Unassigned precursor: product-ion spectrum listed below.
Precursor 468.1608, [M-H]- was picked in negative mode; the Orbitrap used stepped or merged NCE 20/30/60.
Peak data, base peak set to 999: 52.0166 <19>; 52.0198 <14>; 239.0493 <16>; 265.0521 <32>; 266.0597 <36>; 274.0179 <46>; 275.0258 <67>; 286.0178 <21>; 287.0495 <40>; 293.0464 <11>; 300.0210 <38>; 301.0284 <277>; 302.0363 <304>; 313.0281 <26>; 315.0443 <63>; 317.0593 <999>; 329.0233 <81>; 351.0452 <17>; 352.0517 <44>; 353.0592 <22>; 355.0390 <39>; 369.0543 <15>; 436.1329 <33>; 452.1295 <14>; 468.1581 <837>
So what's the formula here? C24H25ClFN5O2
Connectivity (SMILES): Clc1cc(Nc2ncnc3cc(OC)c(NC(=O)C=CCN4CCCCC4)cc23)ccc1F
Exam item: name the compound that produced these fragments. Dacomitinib
